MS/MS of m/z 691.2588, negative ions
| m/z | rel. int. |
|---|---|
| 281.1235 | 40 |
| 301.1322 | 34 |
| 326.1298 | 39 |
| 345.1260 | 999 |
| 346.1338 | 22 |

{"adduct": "[2M-H]-", "formula": "C18H19FN2O4", "fragments": "345.1260 C18H18FN2O4-", "instrument": "Bruker timsTOF Pro 2", "collision_energy": "20 eV", "ccs": "246.6"}
